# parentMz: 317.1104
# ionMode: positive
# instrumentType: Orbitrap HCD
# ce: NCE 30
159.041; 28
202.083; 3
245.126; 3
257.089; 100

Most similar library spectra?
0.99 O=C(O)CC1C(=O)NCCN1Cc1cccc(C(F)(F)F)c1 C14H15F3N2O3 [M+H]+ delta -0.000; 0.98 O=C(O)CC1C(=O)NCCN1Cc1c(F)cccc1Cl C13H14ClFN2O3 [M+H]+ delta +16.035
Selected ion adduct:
[M+H]+
Possible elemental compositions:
C12H17F5N2S (-0.4 ppm), C20H16N2S (-0.9 ppm), C14H15F3N2O3 (-1.1 ppm); 33 CHNOPSFCl formulas within 5 ppm
Candidate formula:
C14H15F3N2O3
Key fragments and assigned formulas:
257.089 C12H12F3N2O+, 245.126 C12H16F3N2+, 202.083 C10H11F3N+, 159.041 C8H6F3+
Best-matching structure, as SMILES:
C1(CC(=O)O)C(=O)NCCN1Cc1ccccc1C(F)(F)F
Name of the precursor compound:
{3-oxo-1-[2-(trifluoromethyl)benzyl]piperazin-2-yl}acetic acid
